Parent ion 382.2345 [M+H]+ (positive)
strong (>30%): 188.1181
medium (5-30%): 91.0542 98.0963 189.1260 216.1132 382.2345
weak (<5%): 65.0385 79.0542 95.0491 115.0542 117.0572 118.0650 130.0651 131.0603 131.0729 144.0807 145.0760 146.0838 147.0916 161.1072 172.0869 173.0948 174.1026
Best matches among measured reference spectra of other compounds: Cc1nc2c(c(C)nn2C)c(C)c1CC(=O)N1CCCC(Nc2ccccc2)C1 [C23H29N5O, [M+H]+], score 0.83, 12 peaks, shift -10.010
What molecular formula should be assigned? C20H27N7O
Top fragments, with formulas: 216.1132 C12H14N3O+; 189.1260 C11H15N3+; 188.1181 C11H14N3+; 174.1026 C10H12N3+; 145.0760 C9H9N2+; 131.0603 C8H7N2+; 98.0963 C6H12N+; 95.0491 C6H7O+
In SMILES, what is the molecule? Cc1nc2c(c(C)nn2C)c(C)c1CC(=O)N1CCCC(Cn2ccnn2)C1
MS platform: Orbitrap ID-X, MSn scans merged into one pseudo-MS2
Which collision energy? NCE 20/40/45/60 merged
